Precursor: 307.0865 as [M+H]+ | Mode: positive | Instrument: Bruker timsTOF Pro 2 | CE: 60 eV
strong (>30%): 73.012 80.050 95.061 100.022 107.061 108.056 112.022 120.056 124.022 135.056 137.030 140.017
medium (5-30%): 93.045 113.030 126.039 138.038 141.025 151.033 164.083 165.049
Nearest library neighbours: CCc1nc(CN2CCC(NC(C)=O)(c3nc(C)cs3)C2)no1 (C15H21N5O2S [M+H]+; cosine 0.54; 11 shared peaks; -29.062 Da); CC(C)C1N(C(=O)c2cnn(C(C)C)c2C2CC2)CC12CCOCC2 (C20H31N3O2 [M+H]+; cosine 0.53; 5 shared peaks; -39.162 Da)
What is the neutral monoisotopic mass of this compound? 306.0787
Elemental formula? C13H14N4O3S
Elucidated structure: Cc1csc(C2CN(c3cc(C(=O)O)ncn3)CCO2)n1
Putative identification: 6-[2-(4-methyl-1,3-thiazol-2-yl)morpholin-4-yl]pyrimidine-4-carboxylic acid
